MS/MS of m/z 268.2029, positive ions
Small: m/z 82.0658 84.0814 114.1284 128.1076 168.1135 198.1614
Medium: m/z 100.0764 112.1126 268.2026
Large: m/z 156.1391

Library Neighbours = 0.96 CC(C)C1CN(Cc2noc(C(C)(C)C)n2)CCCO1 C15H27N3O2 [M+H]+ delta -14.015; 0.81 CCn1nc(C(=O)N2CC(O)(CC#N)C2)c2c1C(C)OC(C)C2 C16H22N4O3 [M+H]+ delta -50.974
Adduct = [M+H]+
Candidate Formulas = C7H25N9S (+1.0 ppm), C14H25N3O2 (+3.5 ppm), C9H26ClN7 (+6.7 ppm), C7H22FN9O (+9.3 ppm); 5 CHNOPSFCl formulas within 10 ppm
Formula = C14H25N3O2
Fragments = 156.1391 C9H18NO+; 112.1126 C7H14N+; 100.0764 C5H10NO+
Rdbe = 4
Smiles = CCCc1nc(CN2CCCOC(C(C)C)C2)no1
Name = 2-(propan-2-yl)-4-[(5-propyl-1,2,4-oxadiazol-3-yl)methyl]-1,4-oxazepane
Instrument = Bruker timsTOF Pro 2
Collision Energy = 20/40/60 eV combined
Ccs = 165.4
